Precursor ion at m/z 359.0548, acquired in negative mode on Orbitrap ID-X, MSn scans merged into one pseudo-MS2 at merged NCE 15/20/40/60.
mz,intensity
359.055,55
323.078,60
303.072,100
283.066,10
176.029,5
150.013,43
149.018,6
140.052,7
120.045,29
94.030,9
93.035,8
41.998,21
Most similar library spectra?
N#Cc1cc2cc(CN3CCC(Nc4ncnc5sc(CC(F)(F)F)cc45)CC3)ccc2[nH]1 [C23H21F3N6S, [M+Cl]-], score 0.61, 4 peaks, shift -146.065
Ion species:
[M+Cl]-
Possible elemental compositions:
C13H16ClF3N2O2 (+0.5 ppm), C14H14F2N4OS (-0.7 ppm), C12H16F3N2O3P (+1.0 ppm), C15H20Cl2F2O (-1.6 ppm), C8H14ClFN8O3 (-2.3 ppm); 37 CHNOPSFCl formulas within 5 ppm
Which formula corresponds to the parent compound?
C14H14F2N4OS
Neutral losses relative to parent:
ClH (hydrogen chloride) to 323.078
Hydrogen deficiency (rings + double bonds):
9
Does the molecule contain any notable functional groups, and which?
amide; thiophene; pyrimidine
Compound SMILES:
O=C(NC1CN(c2ncnc3ccsc23)C1)C1CC(F)(F)C1
